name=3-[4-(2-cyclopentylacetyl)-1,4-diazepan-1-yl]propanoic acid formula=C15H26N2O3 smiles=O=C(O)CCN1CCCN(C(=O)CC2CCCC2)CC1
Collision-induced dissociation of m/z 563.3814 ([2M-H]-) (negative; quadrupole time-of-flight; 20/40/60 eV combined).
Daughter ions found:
```
Ion at 140.1087, int. 52
Ion at 171.1143, int. 38
Ion at 181.1352, int. 29
Ion at 209.1666, int. 90
Ion at 281.1881, int. 1000
```
CCS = 239.3
